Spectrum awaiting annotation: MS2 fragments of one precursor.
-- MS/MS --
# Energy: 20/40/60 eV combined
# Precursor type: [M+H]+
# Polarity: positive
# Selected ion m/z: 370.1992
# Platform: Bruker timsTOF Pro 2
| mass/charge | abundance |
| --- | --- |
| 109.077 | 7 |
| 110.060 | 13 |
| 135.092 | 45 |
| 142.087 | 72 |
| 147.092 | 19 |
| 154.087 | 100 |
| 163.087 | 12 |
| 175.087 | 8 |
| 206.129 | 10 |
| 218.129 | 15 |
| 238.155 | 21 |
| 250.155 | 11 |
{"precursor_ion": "C18H24N7O2+", "fragments": "238.155 C12H20N3O2+; 154.087 C8H12NO2+; 147.092 C9H11N2+; 142.087 C7H12NO2+; 135.092 C8H11N2+", "formula": "C18H23N7O2", "rdbe": "11", "groups": "lactam; methoxy; aniline nitrogen; nitrile; pyrazole", "smiles": "COCCN1C(=O)CC(CNc2cnc(C#N)cn2)C1c1cnn(C)c1C"}
